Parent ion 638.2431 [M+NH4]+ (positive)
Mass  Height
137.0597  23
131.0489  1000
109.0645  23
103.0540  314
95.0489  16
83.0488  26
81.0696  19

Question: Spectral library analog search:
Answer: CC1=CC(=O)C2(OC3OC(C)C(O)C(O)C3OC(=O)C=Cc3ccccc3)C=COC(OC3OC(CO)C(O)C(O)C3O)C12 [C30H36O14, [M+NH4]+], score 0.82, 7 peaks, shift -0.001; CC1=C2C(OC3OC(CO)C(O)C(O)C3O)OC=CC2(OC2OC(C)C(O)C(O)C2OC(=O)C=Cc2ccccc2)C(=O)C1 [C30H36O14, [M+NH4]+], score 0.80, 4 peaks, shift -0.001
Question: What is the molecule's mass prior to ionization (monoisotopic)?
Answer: 620.2105
Question: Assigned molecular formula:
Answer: C30H36O14
Question: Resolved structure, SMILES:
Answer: OC1C(O)C(CO)OC(OC2OC=CC3(OC4OC(C)C(O)C(OC(=O)C=Cc5ccccc5)C4O)C(=O)C=C(C)C23)C1O
Question: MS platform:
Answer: Orbitrap ID-X
Question: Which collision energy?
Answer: 60% (normalized)
